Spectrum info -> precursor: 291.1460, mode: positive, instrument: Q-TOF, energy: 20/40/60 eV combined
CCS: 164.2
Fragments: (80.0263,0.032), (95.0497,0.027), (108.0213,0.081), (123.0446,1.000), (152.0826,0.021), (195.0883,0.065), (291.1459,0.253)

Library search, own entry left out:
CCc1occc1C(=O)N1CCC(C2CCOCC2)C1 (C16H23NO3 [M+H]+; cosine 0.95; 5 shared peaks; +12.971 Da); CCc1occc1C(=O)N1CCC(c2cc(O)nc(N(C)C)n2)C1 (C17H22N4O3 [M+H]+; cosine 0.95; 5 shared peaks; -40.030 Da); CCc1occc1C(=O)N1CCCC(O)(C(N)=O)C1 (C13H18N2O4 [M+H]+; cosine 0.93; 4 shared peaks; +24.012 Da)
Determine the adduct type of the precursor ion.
[M+H]+
Predicted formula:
C14H18N4O3
Main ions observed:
195.0883 C8H11N4O2+, 123.0446 C7H7O2+, 80.0263 C3H2N3+
Translate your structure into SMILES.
CCc1occc1C(=O)N1CCCC(c2nnc(N)o2)C1
Identify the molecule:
5-[1-(2-ethylfuran-3-carbonyl)piperidin-3-yl]-1,3,4-oxadiazol-2-amine
